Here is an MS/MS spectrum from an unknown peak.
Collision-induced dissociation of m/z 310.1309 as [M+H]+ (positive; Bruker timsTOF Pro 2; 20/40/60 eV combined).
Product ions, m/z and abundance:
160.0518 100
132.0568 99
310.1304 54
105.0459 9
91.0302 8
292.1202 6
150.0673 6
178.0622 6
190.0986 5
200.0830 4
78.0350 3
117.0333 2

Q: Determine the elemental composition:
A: C16H15N5O2
Q: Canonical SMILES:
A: CC1CN(C(=O)c2ccnc3c2ncn3C)c2cccnc2O1
Q: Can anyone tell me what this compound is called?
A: 3-methyl-7-{3-methyl-1H,2H,3H-pyrido[2,3-b][1,4]oxazine-1-carbonyl}-3H-imidazo[4,5-b]pyridine
